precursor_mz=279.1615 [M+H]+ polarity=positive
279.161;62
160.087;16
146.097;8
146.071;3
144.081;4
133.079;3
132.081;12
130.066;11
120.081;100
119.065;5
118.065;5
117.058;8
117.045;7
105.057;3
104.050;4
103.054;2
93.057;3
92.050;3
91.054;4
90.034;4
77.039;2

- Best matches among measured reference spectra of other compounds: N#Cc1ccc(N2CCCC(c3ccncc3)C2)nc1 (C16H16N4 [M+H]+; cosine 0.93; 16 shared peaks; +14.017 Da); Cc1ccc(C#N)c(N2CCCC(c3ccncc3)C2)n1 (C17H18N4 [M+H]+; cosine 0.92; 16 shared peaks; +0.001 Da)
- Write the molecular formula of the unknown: C17H18N4
- Assign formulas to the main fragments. 160.087 C9H10N3+; 146.097 C10H12N+; 132.081 C9H10N+; 130.066 C9H8N+; 120.081 C8H10N+; 118.065 C8H8N+; 117.058 C8H7N+; 117.045 C7H5N2+
- What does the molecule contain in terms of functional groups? nitrile; pyridine; piperidine
- Tentative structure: Cc1nc(N2CCCC(c3ccncc3)C2)ccc1C#N
- Name: 2-methyl-6-[3-(pyridin-4-yl)piperidin-1-yl]pyridine-3-carbonitrile
- Which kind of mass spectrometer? Bruker timsTOF Pro 2
- CE: stepped 20/40/60 eV
